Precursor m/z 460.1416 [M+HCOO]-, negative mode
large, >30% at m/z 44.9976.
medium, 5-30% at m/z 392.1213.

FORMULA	C17H26ClN5O3S
SMILES	CN(c1ncc(Cl)cn1)C1CCN(C(=O)C2CCN(S(C)(=O)=O)CC2)CC1
INSTRUMENT	Orbitrap ID-X
COLLISION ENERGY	15% (normalized)
